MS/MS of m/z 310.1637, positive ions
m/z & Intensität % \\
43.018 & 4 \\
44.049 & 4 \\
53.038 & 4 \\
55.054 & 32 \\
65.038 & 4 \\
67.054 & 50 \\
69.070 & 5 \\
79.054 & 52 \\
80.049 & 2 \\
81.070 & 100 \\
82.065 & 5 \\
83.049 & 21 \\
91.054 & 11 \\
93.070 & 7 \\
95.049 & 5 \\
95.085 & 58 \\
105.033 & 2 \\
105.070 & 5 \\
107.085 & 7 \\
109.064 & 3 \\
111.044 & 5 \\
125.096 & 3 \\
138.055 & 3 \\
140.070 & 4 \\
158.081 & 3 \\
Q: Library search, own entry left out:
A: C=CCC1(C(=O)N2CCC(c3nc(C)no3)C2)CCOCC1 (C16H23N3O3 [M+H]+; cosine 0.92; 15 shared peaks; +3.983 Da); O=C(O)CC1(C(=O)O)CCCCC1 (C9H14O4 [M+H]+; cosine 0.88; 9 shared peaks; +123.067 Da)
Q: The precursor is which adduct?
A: [M+H]+
Q: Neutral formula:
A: C16H23NO5
Q: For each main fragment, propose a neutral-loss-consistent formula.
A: 95.085 C7H11+; 81.070 C6H9+; 79.054 C6H7+; 67.054 C5H7+; 55.054 C4H7+
Q: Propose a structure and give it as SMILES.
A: O=C(O)C12COCC1CN(C(=O)C1(C3CC3)CCOCC1)C2
Q: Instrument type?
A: Orbitrap ID-X
Q: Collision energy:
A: NCE 60
